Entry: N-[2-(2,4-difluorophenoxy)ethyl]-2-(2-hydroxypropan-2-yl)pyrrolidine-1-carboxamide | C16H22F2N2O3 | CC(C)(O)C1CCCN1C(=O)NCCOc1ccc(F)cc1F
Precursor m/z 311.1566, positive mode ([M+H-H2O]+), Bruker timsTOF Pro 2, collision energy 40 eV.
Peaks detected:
84.0810 13 (C5H10N+); 95.0860 5 (C7H11+); 96.0815 6 (C6H10N+); 97.0891 10 (C6H11N+); 110.0968 2 (C7H12N+); 112.1129 100 (C7H14N+); 138.0923 4
Collision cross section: 169.9
